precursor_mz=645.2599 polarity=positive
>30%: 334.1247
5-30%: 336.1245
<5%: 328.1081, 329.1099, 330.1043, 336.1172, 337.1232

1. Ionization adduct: [2M+Na]+
2. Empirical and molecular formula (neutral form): C16H22FNO2S
3. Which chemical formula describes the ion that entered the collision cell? C32H44F2N2NaO4S2+
4. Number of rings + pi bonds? 6
5. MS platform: Bruker timsTOF Pro 2
6. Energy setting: stepped 20/40/60 eV
7. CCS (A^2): 247.6
